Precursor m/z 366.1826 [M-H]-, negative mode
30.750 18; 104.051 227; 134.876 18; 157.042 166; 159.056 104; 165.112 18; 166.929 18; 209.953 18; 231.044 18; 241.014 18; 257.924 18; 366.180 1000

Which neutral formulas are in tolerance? C21H25N3O3 (+0.8 ppm), C14H25N9OS (-1.1 ppm), C13H26F5N3O3 (+1.2 ppm), C15H31Cl2N5O (-1.9 ppm), C17H29F3NO2P (+2.9 ppm); 47 CHNOPSFCl formulas within 10 ppm
Molecular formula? C21H25N3O3
Formula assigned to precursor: C21H24N3O3-
Total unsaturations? 11
What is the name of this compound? 1-(4-methylcyclohexyl)-N-[4-(1,3-oxazol-5-yl)phenyl]-5-oxopyrrolidine-3-carboxamide
Report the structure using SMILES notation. CC1CCC(N2CC(C(=O)Nc3ccc(-c4cnco4)cc3)CC2=O)CC1
Which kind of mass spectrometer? Bruker timsTOF Pro 2
Energy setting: stepped 20/40/60 eV
Collision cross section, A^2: 211.6
